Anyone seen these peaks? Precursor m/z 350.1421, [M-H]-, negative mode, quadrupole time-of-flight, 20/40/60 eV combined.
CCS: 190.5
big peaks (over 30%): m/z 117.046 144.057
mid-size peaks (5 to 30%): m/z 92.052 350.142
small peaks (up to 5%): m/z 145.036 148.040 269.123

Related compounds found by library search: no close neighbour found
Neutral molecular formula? C19H18FN5O
Q: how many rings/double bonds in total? 13
Any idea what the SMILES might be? O=C(Nc1c(F)cccc1N1CCCC1)c1ncn(-c2ccccc2)n1
Molecule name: N-[2-fluoro-6-(pyrrolidin-1-yl)phenyl]-1-phenyl-1H-1,2,4-triazole-3-carboxamide
